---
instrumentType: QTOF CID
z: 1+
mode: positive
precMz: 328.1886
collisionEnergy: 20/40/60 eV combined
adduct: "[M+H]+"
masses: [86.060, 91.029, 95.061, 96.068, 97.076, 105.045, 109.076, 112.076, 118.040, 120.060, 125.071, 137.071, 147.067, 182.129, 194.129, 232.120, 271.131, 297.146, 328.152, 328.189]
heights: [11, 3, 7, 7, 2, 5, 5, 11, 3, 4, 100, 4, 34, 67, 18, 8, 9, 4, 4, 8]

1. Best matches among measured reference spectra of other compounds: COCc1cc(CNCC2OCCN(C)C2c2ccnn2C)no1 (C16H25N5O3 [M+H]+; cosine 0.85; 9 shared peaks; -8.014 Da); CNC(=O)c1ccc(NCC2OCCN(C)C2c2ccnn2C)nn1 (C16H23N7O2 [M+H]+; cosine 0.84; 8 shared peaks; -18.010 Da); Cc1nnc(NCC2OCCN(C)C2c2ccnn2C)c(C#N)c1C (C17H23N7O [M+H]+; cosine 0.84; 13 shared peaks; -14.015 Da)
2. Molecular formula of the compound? C16H21N7O
3. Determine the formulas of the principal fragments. 271.131 C13H15N6O+, 232.120 C11H14N5O+, 194.129 C10H16N3O+, 182.129 C9H16N3O+, 147.067 C7H7N4+, 125.071 C6H9N2O+, 112.076 C6H10NO+, 86.060 C4H8NO+
4. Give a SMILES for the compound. Cc1cc(C#N)nc(NCC2OCCN(C)C2c2ccnn2C)n1
